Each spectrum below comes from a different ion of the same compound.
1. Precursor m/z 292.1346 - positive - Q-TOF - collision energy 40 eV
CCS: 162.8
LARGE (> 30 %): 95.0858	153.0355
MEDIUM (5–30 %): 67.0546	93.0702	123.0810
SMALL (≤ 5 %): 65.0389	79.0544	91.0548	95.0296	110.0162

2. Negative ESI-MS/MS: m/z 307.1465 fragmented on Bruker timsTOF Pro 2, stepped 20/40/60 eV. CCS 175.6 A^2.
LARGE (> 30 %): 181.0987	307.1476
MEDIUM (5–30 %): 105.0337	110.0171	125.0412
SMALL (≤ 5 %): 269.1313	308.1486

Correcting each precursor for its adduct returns 308.1539 from 292.1346 as [M+H-NH3]+; 308.1538 from 307.1465 as [M-H]-.
FORMULA: C16H21FN2O3
FRAGMENTS: from the [M+H-NH3]+ precursor, 153.0355 C8H6FO2+, 123.0810 C8H11O+, 95.0858 C7H11+, 93.0702 C7H9+, 67.0546 C5H7+
SMILES: COc1ccc(C(=O)NC2CCCCCC2C(N)=O)c(F)c1
